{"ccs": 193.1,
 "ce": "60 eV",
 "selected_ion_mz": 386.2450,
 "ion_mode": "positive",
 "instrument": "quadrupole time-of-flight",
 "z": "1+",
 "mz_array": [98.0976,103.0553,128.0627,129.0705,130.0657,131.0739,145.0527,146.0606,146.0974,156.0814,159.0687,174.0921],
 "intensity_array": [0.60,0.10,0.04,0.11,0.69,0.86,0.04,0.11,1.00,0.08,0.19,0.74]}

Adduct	[M+H]+
Precursor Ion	C22H32N3O3+
Fragments	174.0921 C11H12NO+, 146.0974 C10H12N+, 131.0739 C9H9N+, 130.0657 C9H8N+, 98.0976 C6H12N+
Diagnostic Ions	130.0657 = indolylmethyl (quinolinium)
Formula	C22H31N3O3
Rdbe	9
Smiles	C1(CN2CCC(NC(=O)Cc3c[nH]c4cccc(OCC)c34)CC2)CCOC1
Name	2-(4-ethoxy-1H-indol-3-yl)-N-{1-[(oxolan-3-yl)methyl]piperidin-4-yl}acetamide
